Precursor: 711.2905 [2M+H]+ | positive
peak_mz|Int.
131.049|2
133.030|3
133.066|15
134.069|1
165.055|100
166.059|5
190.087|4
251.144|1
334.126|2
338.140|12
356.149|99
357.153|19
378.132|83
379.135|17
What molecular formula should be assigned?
C20H21NO5
Candidate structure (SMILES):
COc1ccc(CNC(=O)CC2OCCc3ccccc32)cc1C(=O)O
Give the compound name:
5-{[2-(3,4-dihydro-1H-2-benzopyran-1-yl)acetamido]methyl}-2-methoxybenzoic acid
Instrument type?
Bruker timsTOF Pro 2
Energy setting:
stepped 20/40/60 eV
CCS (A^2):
250.7
